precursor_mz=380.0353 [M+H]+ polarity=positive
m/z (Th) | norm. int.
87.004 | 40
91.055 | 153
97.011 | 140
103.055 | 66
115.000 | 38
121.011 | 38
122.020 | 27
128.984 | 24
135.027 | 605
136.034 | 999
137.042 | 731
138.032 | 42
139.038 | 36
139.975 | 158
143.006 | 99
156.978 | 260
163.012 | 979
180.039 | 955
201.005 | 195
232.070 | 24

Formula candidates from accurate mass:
C13H12F3N3O3S2 (+2.1 ppm), C10H8ClF6N5O2 (+2.5 ppm), C14H15ClFNO6S (-3.3 ppm), C12H11ClF5NO5 (+9.1 ppm); 171 CHNOPSFCl formulas within 10 ppm
What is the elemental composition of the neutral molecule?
C13H12F3N3O3S2
Which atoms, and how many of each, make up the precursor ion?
C13H13F3N3O3S2+
Major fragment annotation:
180.039 C5H5F3N3O+, 163.012 C5H2F3N2O+, 137.042 C8H9S+
Inferred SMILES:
CC1CC(NC(=O)c2cc(C(F)(F)F)n[nH]2)c2ccsc2S1(=O)=O
Which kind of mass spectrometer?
Bruker timsTOF Pro 2
Which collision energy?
20/40/60 eV combined
CCS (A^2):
178.1
